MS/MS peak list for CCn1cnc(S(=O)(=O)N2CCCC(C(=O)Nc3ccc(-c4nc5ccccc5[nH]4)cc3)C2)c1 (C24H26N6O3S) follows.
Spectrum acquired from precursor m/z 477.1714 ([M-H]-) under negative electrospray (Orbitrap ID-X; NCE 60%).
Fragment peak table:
(67.0296) 3; (77.9649) 9; (146.0022) 29; (159.0225) 9;
(174.0333) 5; (200.0490) 16; (206.0714) 7; (207.0793) 43;
(208.0871) 100; (219.0918) 2; (220.0871) 18; (234.0663) 26;
(236.1185) 4; (301.1450) 7; (302.1290) 2; (317.1399) 5
